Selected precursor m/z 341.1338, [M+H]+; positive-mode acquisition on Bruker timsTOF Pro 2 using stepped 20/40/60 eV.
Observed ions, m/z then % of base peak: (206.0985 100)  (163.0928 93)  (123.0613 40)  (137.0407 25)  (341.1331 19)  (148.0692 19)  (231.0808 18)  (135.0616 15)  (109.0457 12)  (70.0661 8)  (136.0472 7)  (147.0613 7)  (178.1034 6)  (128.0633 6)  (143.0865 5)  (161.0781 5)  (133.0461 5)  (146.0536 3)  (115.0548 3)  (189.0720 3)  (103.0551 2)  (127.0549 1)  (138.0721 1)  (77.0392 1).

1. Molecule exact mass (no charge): 340.1257
2. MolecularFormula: C16H21FN2O3S
3. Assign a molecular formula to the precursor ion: C16H22FN2O3S+
4. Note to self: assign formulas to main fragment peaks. 206.0985 C12H13FNO+; 163.0928 C11H12F+; 123.0613 C8H8F+
5. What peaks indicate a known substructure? 109.0457 = fluorobenzyl; 70.0661 = pyrrolinium (proline/pyrrolidine immonium)
6. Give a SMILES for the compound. C(=O)(NC1CCS(=O)(=O)C1)N1CCCC1c1ccc(F)cc1C
